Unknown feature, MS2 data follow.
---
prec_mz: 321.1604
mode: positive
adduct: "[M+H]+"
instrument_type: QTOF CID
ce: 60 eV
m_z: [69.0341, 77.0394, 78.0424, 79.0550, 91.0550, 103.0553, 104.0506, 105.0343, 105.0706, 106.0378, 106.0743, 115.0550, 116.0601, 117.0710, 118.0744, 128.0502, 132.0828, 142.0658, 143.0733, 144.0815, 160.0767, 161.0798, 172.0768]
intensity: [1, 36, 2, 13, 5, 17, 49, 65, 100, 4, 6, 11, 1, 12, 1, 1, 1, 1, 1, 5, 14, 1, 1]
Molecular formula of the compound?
C20H20N2O2
SMILES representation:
Cc1ccccc1CC(=O)NCCc1coc(-c2ccccc2)n1
